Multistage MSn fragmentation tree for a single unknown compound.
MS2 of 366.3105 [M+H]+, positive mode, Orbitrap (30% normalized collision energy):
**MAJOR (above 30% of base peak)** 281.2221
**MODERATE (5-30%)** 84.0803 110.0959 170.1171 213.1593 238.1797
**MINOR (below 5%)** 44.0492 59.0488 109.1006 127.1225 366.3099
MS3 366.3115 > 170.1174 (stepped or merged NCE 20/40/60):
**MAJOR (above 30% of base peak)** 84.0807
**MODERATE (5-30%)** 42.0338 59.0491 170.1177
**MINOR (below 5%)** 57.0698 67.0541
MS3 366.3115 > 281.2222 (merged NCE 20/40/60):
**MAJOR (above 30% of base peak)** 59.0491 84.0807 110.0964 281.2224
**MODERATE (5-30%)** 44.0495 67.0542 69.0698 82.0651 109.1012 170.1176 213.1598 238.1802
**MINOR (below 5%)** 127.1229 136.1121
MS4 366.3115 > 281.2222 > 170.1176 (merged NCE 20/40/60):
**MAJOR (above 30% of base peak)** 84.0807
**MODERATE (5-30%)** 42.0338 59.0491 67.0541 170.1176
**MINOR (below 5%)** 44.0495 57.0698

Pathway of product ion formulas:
C21H40N3O2+ -(C12H24N2)-> C9H16NO2+
C21H40N3O2+ -(C5H11N)-> C16H29N2O2+ -(C7H13N)-> C9H16NO2+
Question: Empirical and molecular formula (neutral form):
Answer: C21H39N3O2
Question: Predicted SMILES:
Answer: C1CC(CNC(=O)C(CC)OC2CCCC2)(N2CCCCC2)CCN1C
